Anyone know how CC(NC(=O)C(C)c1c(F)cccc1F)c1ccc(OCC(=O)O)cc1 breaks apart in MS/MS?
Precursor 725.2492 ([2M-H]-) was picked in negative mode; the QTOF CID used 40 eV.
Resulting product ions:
362.121 100 C19H18F2NO4-
119.050 17 C8H7O-
164.052 7 C9H7FNO-
342.115 2 C19H17FNO4-
CCS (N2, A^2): 250.2
